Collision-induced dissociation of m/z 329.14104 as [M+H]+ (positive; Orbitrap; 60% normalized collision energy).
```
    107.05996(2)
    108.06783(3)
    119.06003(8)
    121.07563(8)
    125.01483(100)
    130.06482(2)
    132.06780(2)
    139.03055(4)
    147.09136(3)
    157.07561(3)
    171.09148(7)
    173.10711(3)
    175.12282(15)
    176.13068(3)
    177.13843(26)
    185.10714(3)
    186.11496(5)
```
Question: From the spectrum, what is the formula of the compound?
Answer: C19H21ClN2O
Question: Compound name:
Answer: 2-(4-chlorophenyl)-N-(2-piperidin-1-ylphenyl)acetamide
Question: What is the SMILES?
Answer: O=C(Cc1ccc(Cl)cc1)Nc1ccccc1N1CCCCC1
